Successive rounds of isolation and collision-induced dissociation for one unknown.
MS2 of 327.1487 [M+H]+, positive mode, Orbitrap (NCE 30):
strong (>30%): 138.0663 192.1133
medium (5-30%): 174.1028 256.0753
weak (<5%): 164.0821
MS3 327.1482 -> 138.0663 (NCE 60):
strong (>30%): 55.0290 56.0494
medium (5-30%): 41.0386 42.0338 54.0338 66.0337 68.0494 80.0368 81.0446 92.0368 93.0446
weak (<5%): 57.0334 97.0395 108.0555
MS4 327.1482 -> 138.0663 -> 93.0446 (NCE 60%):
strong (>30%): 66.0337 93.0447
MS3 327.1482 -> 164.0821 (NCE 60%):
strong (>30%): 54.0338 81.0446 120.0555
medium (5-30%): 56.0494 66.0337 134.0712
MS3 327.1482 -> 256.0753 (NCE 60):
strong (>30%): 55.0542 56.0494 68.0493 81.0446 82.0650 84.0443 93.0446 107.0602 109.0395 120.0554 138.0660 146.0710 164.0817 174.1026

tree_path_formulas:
C14H23N4O3S+ -(C8H15NO2S)-> C6H8N3O+ -(CH3NO)-> C5H5N2+
C14H23N4O3S+ -(C6H13NO2S)-> C8H10N3O+
C14H23N4O3S+ -(C4H9N)-> C10H14N3O3S+
1. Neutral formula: C14H22N4O3S
2. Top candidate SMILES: O=S(=O)(C1CCN(c2nccc(CO)n2)CC1)N1CCCC1
